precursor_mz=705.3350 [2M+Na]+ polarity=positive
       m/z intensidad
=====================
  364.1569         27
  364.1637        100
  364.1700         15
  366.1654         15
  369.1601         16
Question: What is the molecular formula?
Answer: C19H23N3O3
Question: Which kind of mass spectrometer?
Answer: Bruker timsTOF Pro 2
Question: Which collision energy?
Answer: 20 eV
Question: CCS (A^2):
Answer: 260.4
